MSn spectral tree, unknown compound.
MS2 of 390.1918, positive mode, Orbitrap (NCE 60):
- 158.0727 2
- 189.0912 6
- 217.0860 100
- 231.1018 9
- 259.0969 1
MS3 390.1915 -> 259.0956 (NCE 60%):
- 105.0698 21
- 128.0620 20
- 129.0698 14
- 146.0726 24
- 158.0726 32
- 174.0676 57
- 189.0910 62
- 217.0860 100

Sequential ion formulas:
C21H28NO6+ -(C6H13NO2)-> C15H15O4+
{"adduct": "[M+H]+", "formula": "C21H27NO6", "smiles": "COc1ccc2c(C)c(CCC(=O)NC(CC(C)C)C(=O)O)c(=O)oc2c1C", "name": "EiM07-28543"}
